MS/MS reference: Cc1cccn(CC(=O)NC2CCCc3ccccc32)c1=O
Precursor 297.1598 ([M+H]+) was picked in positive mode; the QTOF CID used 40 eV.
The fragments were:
```text
(91.0550, 58) [C7H7+]
(122.0599, 86) [C7H8NO+]
(123.0660, 49) [C7H9NO+]
(131.0854, 100) [C10H11+]
(132.0885, 83)
(150.0554, 59) [C8H8NO2+]
```
Collision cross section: 240.7
